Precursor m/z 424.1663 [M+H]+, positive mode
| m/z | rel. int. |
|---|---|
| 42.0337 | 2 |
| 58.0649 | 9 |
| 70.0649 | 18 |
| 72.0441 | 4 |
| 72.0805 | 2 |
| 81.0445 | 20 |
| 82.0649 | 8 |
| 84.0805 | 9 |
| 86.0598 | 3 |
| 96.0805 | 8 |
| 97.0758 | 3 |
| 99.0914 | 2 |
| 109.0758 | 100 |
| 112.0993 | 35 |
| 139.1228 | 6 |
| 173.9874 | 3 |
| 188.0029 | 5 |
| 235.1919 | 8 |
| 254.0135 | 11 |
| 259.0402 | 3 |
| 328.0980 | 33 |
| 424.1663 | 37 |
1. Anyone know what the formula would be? C20H27Cl2N5O
2. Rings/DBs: 9
3. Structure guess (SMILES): CCn1ccnc1CN1CCCN(C(C)C(=O)Nc2cccc(Cl)c2Cl)CC1
4. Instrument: Orbitrap ID-X
5. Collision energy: merged NCE 20/30/60
